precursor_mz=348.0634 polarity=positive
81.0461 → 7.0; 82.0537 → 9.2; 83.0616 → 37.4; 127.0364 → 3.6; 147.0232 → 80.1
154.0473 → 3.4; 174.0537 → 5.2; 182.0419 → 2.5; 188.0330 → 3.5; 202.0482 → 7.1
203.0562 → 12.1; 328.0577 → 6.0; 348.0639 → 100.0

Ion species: [M+H]+
Formula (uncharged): C13H12F3N3O3S
Note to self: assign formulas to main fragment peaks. 202.0482 C9H7F3NO+, 83.0616 C4H7N2+, 82.0537 C4H6N2+
Structural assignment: Cn1cnc(S(=O)(=O)N2CCOc3c2cccc3C(F)(F)F)c1
Instrument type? Bruker timsTOF Pro 2
Collision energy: stepped 20/40/60 eV
Collision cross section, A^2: 167.3
